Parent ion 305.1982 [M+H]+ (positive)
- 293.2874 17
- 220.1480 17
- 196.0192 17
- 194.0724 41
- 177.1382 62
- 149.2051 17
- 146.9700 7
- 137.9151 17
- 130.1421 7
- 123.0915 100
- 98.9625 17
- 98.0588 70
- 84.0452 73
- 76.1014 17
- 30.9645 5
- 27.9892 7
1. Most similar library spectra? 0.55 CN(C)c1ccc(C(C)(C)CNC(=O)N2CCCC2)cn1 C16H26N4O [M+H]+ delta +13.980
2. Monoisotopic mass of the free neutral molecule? 304.1899
3. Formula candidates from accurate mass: C16H24N4O2 (+3.3 ppm), C13H28N4O2S (-7.8 ppm), C9H21FN10O (+8.3 ppm); 14 CHNOPSFCl formulas within 10 ppm
4. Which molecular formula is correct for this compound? C16H24N4O2
5. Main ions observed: 123.0915 C7H11N2+, 98.0588 C5H8NO+, 84.0452 C4H6NO+
6. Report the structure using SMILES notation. CC1(C)CN(C(=O)C2(O)CNC2)C1c1nccn1CC1CC1
7. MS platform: Bruker timsTOF Pro 2
8. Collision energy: 40 eV
9. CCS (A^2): 139.6
